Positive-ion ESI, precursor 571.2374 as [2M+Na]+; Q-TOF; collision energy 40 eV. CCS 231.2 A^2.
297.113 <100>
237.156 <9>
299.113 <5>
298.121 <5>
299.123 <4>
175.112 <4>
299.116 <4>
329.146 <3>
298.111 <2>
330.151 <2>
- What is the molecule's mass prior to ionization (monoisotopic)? 274.1230
- Which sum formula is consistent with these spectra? C14H15FN4O
